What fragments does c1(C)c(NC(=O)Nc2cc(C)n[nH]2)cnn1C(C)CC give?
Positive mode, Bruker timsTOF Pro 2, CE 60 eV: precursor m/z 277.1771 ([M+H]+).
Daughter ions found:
INTENSE, >30%: m/z 81.045,96.056,98.072,124.051
MODERATE, 5-30%: m/z 69.045,83.048,97.040,107.025
FAINT, <5%: m/z 69.010,71.061,79.030,83.024
